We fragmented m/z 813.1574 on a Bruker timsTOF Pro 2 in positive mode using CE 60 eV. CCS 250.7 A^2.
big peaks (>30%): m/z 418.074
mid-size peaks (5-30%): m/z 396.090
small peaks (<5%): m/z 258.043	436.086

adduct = [2M+Na]+
formula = C18H18FNO6S
